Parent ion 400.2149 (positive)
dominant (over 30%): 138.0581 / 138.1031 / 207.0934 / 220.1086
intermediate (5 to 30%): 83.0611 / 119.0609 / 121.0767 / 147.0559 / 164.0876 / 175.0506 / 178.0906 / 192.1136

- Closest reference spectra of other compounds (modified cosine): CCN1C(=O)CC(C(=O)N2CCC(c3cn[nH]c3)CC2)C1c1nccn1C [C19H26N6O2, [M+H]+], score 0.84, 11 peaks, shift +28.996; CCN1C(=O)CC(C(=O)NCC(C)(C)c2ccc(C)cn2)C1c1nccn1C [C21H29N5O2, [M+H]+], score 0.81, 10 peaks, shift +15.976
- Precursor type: [M+H]+
- Neutral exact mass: 399.2071
- So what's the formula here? C21H26FN5O2
- Unsaturation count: 11
- Connectivity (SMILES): CCN1C(=O)CC(C(=O)N2CCN(c3cccc(F)c3)CC2)C1c1nccn1C
- MS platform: Bruker timsTOF Pro 2
- CE: 40 eV
- CCS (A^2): 196.6
